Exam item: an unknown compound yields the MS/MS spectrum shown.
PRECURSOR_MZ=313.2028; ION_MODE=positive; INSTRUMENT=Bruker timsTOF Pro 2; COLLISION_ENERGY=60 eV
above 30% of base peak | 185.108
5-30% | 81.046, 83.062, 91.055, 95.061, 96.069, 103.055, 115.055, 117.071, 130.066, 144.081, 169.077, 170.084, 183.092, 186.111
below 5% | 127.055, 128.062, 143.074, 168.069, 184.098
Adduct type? [M+H]+
Best-fit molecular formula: C18H24N4O
Identified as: 3-cyclobutyl-3-methyl-1-[2-(1-methyl-1H-imidazol-2-yl)-1-phenylethyl]urea
SMILES: CN(C(=O)NC(Cc1nccn1C)c1ccccc1)C1CCC1
